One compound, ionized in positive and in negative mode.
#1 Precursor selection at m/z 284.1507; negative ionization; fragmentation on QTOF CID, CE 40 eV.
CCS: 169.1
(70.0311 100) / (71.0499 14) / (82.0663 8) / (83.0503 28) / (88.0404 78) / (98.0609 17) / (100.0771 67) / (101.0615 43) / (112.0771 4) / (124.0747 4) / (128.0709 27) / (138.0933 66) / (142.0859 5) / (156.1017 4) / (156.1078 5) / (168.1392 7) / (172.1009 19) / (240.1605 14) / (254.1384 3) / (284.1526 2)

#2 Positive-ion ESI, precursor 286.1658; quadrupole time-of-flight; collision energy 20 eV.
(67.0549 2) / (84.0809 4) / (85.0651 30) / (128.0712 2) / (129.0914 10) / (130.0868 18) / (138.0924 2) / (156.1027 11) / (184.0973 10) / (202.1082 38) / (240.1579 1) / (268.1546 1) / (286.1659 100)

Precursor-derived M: 285.1580 from 284.1507 as [M-H]-, 285.1585 from 286.1658 as [M+H]+.
{"formula": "C14H23NO5", "fragments": "from the [M+H]+ precursor, 202.1082 C9H16NO4+, 184.0973 C9H14NO3+, 156.1027 C8H14NO2+, 130.0868 C6H12NO2+, 85.0651 C5H9O+", "smiles": "CC(OCC1CCCO1)C(=O)N1CCC(C)(C(=O)O)C1"}
